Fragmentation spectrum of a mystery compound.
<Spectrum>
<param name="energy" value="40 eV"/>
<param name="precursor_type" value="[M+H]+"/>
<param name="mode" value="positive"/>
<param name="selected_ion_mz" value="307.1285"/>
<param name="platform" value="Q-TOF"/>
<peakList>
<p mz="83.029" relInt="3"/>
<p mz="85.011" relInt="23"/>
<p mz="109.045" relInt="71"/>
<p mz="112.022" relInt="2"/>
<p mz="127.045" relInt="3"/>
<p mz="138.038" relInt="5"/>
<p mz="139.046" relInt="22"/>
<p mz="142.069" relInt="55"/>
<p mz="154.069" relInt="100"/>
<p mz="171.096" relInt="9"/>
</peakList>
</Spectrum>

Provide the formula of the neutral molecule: C16H19FN2OS
Which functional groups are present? amide; benzene ring; thiazole; aryl fluoride
What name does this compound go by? 2-(4-fluorophenyl)-N-{2-[2-(propan-2-yl)-1,3-thiazol-4-yl]ethyl}acetamide
Annotated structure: CC(C)c1nc(CCNC(=O)Cc2ccc(F)cc2)cs1
